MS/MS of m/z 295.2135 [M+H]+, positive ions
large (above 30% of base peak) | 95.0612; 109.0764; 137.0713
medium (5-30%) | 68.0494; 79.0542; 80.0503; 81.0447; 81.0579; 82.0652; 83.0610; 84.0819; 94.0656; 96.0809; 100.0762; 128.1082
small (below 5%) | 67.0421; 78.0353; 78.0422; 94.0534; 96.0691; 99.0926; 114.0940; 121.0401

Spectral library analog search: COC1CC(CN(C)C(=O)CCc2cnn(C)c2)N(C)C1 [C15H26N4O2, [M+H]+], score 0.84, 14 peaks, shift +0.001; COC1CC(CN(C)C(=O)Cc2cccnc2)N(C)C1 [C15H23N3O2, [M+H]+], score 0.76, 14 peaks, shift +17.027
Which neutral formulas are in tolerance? C12H27FN4O3 (-1.7 ppm), C15H26N4O2 (+2.2 ppm), C10H27ClN8 (+5.1 ppm), C8H23FN10O (+7.4 ppm), C12H30N4O2S (-9.3 ppm); 9 CHNOPSFCl formulas within 10 ppm
Empirical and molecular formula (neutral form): C15H26N4O2
Exercise: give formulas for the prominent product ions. 137.0713 C7H9N2O+, 109.0764 C6H9N2+, 96.0809 C6H10N+, 95.0612 C5H7N2+, 94.0656 C6H8N+, 83.0610 C4H7N2+, 82.0652 C5H8N+, 80.0503 C5H6N+
Which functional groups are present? amide; methoxy; tertiary amine; pyrrolidine; imidazole
Structure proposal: COC1CC(CN(C)C(=O)CCc2cncn2C)N(C)C1
Which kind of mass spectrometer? Bruker timsTOF Pro 2
Which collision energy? 60 eV
Collision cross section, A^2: 162.8
